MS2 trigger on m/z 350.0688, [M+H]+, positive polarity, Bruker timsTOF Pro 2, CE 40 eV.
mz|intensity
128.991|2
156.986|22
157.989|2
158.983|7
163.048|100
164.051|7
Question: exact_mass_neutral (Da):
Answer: 349.0605
Question: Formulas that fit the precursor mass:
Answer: C11H22Cl2NO5P (+0.7 ppm), C10H14ClFN7O2P (-1.1 ppm), C14H12ClF4N3O (+2.9 ppm), C9H13ClFN9OS (-6.0 ppm), C10H13F2N7OS2 (+6.9 ppm); 100 CHNOPSFCl formulas within 10 ppm
Question: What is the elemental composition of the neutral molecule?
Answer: C14H12ClF4N3O
Question: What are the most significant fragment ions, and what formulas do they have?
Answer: 156.986 C7H3ClFO+
Question: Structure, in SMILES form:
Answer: CN(Cc1nccn1CC(F)(F)F)C(=O)c1cc(Cl)ccc1F
